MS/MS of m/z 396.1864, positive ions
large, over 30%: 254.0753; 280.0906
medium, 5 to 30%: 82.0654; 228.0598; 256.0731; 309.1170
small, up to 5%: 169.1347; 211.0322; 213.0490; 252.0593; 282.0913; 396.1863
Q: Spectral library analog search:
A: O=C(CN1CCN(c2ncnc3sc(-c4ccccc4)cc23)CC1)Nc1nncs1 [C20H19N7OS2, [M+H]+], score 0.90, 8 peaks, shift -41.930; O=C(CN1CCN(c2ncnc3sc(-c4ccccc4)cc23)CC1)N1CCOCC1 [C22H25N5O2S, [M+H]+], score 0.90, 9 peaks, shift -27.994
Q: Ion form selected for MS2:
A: [M+H]+
Q: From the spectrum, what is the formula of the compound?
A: C21H25N5OS
Q: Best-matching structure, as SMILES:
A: CC(C)NC(=O)CN1CCN(c2ncnc3sc(-c4ccccc4)cc23)CC1
Q: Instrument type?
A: Bruker timsTOF Pro 2
Q: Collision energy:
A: 40 eV
Q: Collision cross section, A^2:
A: 205.6
